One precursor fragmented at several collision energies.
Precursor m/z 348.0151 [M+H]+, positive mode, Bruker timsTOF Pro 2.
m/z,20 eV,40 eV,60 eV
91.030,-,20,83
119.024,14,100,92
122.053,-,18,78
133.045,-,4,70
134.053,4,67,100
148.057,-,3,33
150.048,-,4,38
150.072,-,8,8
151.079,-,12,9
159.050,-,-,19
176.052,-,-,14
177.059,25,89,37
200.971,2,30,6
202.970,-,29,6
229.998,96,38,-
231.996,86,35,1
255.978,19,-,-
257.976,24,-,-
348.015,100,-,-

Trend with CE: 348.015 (C15H12BrFN3O+) dominant early, 134.053 (C9H7F+) dominant late.
Base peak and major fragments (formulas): 255.978 C10H8BrFNO+, 229.998 C9H10BrFN+, 200.971 C8H7BrF+, 177.059 C10H8FNO+, 176.052 C10H7FNO+, 159.050 C10H6FN+, 151.079 C9H10FN+, 148.057 C9H7FN+
Candidate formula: C15H11BrFN3O
Resolved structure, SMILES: N#Cc1ccc(C(=O)N2CCc3c(Br)ccc(F)c3C2)[nH]1
